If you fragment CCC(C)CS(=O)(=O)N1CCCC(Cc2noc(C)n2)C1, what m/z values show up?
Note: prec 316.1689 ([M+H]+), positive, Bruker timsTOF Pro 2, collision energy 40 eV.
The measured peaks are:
INTENSE: 96.0816 [C6H10N+] / 123.0923 [C7H11N2+] / 140.1188 [C7H14N3+]
MODERATE: 82.0656 [C5H8N+] / 94.0658 [C6H8N+] / 95.0623 / 106.0658 / 111.0925 [C6H11N2+] / 122.0843 [C7H10N2+] / 138.1033 [C7H12N3+] / 139.1103 / 182.1293 [C9H16N3O+]
Collision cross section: 171.1
